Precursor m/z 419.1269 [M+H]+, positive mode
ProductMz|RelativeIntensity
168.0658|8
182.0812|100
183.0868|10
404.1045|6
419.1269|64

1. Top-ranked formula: C20H22N2O6S
2. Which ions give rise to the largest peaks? 404.1045 C19H20N2O6S+, 182.0812 C9H12NO3+, 168.0658 C8H10NO3+
3. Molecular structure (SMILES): COc1cc(NS(=O)(=O)c2ccc(-c3c(C)noc3C)cc2)cc(OC)c1OC
4. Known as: 4-(3,5-DIMETHYL-1,2-OXAZOL-4-YL)-N-(3,4,5-TRIMETHOXYPHENYL)BENZENE-1-SULFONAMIDE
5. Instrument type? Orbitrap ID-X
6. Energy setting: NCE 20
